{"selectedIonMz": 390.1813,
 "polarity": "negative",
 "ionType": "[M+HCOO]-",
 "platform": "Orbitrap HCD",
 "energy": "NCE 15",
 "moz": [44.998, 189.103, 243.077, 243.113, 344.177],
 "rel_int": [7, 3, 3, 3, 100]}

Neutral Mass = 345.1841
Formula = C22H23N3O
Fragments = 344.177 C22H22N3O-, 189.103 C11H13N2O-
Neutral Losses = CH2O2 (formic acid from the adduct) to 344.177
Groups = urea, benzene ring
Smiles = C1(c2ccccc2)c2cccn2CCN1C(=O)Nc1ccc(C)c(C)c1
